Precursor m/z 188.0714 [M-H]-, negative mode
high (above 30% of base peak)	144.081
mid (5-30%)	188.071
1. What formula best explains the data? C11H11NO2
2. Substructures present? carboxylic acid, benzene ring, indole
3. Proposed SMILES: Cc1ccc2[nH]c(C(=O)O)c(C)c2c1
4. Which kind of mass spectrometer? Orbitrap ID-X
5. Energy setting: NCE 20/30/60 merged
